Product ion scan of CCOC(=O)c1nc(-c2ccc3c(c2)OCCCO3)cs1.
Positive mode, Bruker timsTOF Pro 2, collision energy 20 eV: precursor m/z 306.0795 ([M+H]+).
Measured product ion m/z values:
s [>30%]: [260.0382 [C13H10NO3S+],306.0799 [C15H16NO4S+]]
m [5-30%]: [232.0430 [C12H10NO2S+],278.0485 [C13H12NO4S+]]
w [<5%]: [174.0011 [C9H4NOS+]]
